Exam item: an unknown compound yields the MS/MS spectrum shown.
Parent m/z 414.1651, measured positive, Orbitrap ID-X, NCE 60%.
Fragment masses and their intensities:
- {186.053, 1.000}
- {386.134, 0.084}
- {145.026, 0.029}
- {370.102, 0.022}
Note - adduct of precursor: [M+H]+. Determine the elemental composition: C20H18F3N7. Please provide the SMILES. Cn1ncc(-c2nn(C)c3ncnc(N4CCC4)c23)c1-c1ccc(C(F)(F)F)cc1.
